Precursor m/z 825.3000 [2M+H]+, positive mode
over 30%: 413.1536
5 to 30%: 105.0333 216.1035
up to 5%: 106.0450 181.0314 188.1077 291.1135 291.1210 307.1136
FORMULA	C22H24N2O4S
FRAGMENTS	216.1035 C13H14NO2+, 188.1077 C12H14NO+, 105.0333 C7H5O+
NAME	1-benzoyl-N-[(1,1-dioxo-2,3-dihydro-1lambda6-benzothiophen-5-yl)methyl]piperidine-3-carboxamide
SMILES	O=C(NCc1ccc2c(c1)CCS2(=O)=O)C1CCCN(C(=O)c2ccccc2)C1
INSTRUMENT	Bruker timsTOF Pro 2
COLLISION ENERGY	stepped 20/40/60 eV
CCS	260.0
